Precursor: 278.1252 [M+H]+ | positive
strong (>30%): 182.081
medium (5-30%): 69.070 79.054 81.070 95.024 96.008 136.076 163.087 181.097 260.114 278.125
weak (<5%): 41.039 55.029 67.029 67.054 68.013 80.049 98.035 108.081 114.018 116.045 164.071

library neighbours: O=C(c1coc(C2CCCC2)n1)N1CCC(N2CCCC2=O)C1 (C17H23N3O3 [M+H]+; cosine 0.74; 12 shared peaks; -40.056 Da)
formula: C12H15N5O3
smiles: O=C(NCc1nc(=O)[nH][nH]1)c1coc(C2CCCC2)n1
instrument: Orbitrap ID-X, MSn scans merged into one pseudo-MS2
collision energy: stepped or merged NCE 20/30/40/60
